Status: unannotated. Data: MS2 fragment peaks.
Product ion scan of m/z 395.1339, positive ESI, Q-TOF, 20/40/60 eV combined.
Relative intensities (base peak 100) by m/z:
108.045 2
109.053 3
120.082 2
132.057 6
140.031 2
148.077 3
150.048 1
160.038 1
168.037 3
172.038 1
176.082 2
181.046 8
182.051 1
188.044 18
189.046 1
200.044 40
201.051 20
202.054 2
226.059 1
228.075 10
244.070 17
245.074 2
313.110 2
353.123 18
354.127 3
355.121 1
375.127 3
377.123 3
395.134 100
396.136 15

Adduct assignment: [M+H]+
Q: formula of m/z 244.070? C10H9F3N3O+
MolecularFormula: C18H17F3N4O3
What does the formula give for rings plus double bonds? 11
Detected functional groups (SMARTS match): amide; alcohol; benzene ring; pyridine; pyrazole; trifluoromethyl
Any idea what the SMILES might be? CC(=O)Nc1ccc(OCC(O)Cn2nc(C(F)(F)F)c3cnccc32)cc1
